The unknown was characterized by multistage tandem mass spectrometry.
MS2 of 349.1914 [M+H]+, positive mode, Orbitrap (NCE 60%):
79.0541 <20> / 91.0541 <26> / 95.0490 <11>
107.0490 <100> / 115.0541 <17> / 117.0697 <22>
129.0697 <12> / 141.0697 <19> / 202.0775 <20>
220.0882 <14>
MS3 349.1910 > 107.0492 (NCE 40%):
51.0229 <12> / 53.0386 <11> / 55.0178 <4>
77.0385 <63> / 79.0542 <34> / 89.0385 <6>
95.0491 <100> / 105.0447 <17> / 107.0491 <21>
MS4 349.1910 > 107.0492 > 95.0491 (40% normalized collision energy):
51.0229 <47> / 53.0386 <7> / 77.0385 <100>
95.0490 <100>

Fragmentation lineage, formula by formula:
C22H25N2O2+ -(C15H18N2O)-> C7H7O+ -(C)-> C6H7O+
1. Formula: C22H24N2O2
2. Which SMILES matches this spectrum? CN(CCC=C1c2ccccc2COc2ccccc21)C1CCNC1=O
